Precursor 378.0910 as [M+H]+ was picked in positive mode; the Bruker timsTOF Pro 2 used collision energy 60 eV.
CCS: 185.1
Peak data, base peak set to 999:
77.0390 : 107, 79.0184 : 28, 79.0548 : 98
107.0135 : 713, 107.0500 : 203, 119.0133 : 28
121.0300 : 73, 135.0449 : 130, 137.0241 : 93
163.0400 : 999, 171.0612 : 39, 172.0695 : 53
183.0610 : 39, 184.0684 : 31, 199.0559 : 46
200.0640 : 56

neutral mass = 377.0830
formula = C19H17ClFNO4
groups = amide, benzene ring, morpholine, aryl fluoride, aryl chloride
name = 2-(3-chloro-4-fluorophenyl)-4-(2,3-dihydro-1,4-benzodioxine-5-carbonyl)morpholine
smiles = O=C(c1cccc2c1OCCO2)N1CCOC(c2ccc(F)c(Cl)c2)C1
